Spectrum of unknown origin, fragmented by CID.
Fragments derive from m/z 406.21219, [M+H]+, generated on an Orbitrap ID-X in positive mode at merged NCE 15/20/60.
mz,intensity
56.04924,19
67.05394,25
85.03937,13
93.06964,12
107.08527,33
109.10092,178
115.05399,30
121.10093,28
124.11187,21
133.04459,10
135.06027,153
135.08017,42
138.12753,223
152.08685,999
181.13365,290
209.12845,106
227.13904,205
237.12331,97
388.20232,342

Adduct [M+H]+ -> M = 406.21219 - 1.0073 = 405.2049 Da
5 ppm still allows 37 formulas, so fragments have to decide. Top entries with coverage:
C15H29FN7O3P -1.1 ppm, 100%
C16H29ClFN7O2 -1.5 ppm, 91%
C19H30F3N3OS -3.1 ppm, 96%
C21H28FN3O4 -3.6 ppm, 100%
Parsimony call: C21H28FN3O4 (-3.6 ppm, RDBE 9) beats C15H29FN7O3P, which covers the fragments equally but needs more heteroatom kinds.
Product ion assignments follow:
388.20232 C21H27FN3O3+, loss of water (H2O)
181.13365 C10H17N2O+, loss of C11H12FNO3
152.08685 C9H11FN+, loss of C12H18N2O4
138.12753 C9H16N+, loss of C12H13FN2O4
109.10092 C8H13+, loss of C13H16FN3O4
Substructure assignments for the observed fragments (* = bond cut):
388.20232 *C(c1ccc(F)cc1)C(C)NC(=O)CN1C(=O)NC2(CC(C)CC(C)C2)C1=O
152.08685 *NC(C)C(*)c1ccc(F)cc1
109.10092 *C1(*)CC(C)CC(C)C1
These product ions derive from OC(c1ccc(F)cc1)C(C)NC(=O)CN1C(=O)NC2(CC(C)CC(C)C2)C1=O, molecular formula C21H28FN3O4.
